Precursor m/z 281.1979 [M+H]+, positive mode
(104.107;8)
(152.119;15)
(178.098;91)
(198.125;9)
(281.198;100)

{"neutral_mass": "280.1899", "candidate_formulas": "C11H25FN4O3 (-1.6 ppm), C14H24N4O2 (+2.5 ppm), C9H25ClN8 (+5.5 ppm), C13H28O6 (+7.3 ppm); 7 CHNOPSFCl formulas within 10 ppm", "formula": "C14H24N4O2", "fragments": "178.098 C9H12N3O+; 152.119 C8H14N3+; 104.107 C5H14NO+", "name": "1-(2-tert-butylpyrimidin-5-yl)-3-(1-methoxybutan-2-yl)urea", "smiles": "CCC(COC)NC(=O)Nc1cnc(C(C)(C)C)nc1", "instrument": "Bruker timsTOF Pro 2", "collision_energy": "20 eV", "ccs": "173.8"}
